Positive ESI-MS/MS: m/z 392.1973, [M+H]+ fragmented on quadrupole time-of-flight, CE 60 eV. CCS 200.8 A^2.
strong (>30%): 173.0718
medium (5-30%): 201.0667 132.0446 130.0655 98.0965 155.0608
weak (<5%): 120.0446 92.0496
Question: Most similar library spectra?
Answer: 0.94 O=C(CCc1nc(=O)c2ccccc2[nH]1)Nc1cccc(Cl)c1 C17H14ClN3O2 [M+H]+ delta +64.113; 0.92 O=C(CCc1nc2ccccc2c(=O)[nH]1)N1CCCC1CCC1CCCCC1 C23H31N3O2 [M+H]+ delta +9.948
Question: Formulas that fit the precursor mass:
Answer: C23H25N3O3 (+1.1 ppm), C14H31ClFN3O6 (+3.8 ppm), C14H30N7O2PS (-4.9 ppm); 80 CHNOPSFCl formulas within 10 ppm
Question: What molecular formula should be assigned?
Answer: C23H25N3O3
Question: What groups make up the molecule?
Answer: amide, benzene ring, piperidine, pyrimidine
Question: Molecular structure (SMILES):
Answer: O=C(CCc1nc2ccccc2c(=O)[nH]1)N1CCC(COc2ccccc2)CC1
Question: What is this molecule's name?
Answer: 2-{3-oxo-3-[4-(phenoxymethyl)piperidin-1-yl]propyl}-3,4-dihydroquinazolin-4-one
